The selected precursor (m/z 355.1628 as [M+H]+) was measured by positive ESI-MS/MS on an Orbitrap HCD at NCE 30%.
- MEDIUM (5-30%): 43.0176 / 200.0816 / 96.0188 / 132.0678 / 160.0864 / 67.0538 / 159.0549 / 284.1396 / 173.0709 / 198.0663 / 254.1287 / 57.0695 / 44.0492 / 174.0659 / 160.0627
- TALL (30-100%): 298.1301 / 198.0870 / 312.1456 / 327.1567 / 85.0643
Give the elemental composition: C16H18N8O2. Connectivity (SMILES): N(C(=O)c1cn(CC2(C)COC2)nn1)c1cccc(-c2nnnn2C)c1.
